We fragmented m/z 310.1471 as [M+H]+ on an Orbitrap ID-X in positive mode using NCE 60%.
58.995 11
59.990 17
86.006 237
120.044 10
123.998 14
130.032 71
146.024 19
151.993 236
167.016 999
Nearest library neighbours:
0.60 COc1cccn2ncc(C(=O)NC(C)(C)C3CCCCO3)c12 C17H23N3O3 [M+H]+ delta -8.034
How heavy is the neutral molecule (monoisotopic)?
309.1399
Molecular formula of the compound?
C16H23NO3S
Any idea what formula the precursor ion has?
C16H24NO3S+
Identify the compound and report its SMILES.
CCCCOc1ccc(C(=S)N2CCOCC2)cc1OC
